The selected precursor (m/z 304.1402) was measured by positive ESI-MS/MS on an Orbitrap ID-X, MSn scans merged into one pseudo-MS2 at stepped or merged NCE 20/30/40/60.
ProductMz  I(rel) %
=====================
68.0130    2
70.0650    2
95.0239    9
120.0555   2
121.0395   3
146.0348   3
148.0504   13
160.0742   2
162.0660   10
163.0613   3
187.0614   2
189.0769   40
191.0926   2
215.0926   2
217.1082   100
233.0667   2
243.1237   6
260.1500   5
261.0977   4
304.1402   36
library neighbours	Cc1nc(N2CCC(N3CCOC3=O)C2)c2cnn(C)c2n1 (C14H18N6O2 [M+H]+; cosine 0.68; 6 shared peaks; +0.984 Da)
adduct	[M+H]+
candidate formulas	C12H19F2N5S (0.0 ppm), C14H17N5O3 (-0.7 ppm), C10H21F3N3O2P (+1.9 ppm), C9H20F3N5OS (-3.8 ppm), C8H23Cl2N7O (-3.9 ppm); 15 CHNOPSFCl formulas within 5 ppm
formula	C14H17N5O3
class	Diazinanes / Piperazines
smiles	CCn1cc(C(=O)O)c(=O)c2cnc(N3CCNCC3)nc21
name	pipemidic acid
